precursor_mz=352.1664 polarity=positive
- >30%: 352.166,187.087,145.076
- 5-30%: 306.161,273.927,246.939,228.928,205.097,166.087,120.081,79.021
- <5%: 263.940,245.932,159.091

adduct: [M+H]+
formula: C20H21N3O3
fragments: 306.161 C19H20N3O+; 187.087 C11H11N2O+; 145.076 C9H9N2+
neutral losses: CH2O2 (formic acid (or H2O + CO)) to 306.161
diagnostic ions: 120.081 = phenylalanine immonium
smiles: n1(C)cnc2cc(CCC(=O)NC(Cc3ccccc3)C(=O)O)ccc21
instrument: Orbitrap ID-X
collision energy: NCE 30%
